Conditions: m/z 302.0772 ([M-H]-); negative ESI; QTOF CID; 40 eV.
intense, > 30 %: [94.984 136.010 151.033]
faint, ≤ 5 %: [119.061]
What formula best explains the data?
C15H14FN3OS
Give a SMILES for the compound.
Cc1nn(C)c2sc(C(=O)NCc3ccc(F)cc3)cc12
